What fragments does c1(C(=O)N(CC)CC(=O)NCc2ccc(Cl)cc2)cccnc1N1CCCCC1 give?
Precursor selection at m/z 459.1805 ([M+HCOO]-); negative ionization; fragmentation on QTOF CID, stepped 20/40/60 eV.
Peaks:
Major	413.173
Moderate	132.029; 133.039; 138.010; 222.018; 251.057; 252.061
CCS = 209.9
